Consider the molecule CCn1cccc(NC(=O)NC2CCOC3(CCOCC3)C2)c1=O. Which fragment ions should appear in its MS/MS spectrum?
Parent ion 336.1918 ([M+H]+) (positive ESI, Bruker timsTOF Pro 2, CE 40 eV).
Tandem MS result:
strong (>30%): 139.087 [C7H11N2O+] 165.066 [C8H9N2O2+]
medium (5-30%): 93.045 [C5H5N2+] 111.056 [C5H7N2O+] 137.035 [C6H5N2O2+]
weak (<5%): 111.093 [C6H11N2+]
